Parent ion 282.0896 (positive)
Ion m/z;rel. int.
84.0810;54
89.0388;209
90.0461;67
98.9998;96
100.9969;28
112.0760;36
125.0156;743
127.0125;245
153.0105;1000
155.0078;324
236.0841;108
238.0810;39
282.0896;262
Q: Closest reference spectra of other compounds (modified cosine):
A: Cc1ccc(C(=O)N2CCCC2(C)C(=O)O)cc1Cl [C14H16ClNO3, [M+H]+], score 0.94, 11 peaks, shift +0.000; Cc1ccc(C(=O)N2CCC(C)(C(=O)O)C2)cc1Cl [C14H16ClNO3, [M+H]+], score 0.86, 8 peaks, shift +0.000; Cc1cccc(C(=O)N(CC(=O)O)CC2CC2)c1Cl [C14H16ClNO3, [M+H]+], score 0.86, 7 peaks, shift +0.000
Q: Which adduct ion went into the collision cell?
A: [M+H]+
Q: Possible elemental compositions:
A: C7H16ClN7OS (-0.8 ppm), C14H16ClNO3 (+1.6 ppm), C8H17ClN5O2P (+5.3 ppm), C8H11N9OS (+5.7 ppm); 32 CHNOPSFCl formulas within 10 ppm
Q: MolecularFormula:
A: C14H16ClNO3
Q: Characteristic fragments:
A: 125.0156 = chlorobenzyl
Q: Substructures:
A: carboxylic acid, amide, benzene ring, pyrrolidine, aryl chloride
Q: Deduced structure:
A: Cc1cc(Cl)cc(C(=O)N2CCC(C)(C(=O)O)C2)c1
Q: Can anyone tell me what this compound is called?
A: 1-(3-chloro-5-methylbenzoyl)-3-methylpyrrolidine-3-carboxylic acid
Q: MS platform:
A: Bruker timsTOF Pro 2
Q: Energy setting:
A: 20/40/60 eV combined
Q: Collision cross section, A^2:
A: 164.5
